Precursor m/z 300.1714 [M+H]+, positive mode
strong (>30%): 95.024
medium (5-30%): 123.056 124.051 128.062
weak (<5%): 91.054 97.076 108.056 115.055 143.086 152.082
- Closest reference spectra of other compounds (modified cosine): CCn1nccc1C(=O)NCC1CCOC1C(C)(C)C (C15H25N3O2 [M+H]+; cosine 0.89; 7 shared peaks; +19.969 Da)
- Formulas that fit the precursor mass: C11H27Cl2N5 (-0.8 ppm), C17H21N3O2 (+2.5 ppm), C9H26ClN7S (-5.9 ppm); 22 CHNOPSFCl formulas within 10 ppm
- Elemental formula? C17H21N3O2
- Signature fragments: 91.054 = benzyl/tropylium
- Elucidated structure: CCn1nccc1C(=O)NCC1CCOC1c1ccccc1
- Instrument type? Bruker timsTOF Pro 2
- Which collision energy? 40 eV
- Collision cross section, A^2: 172.7
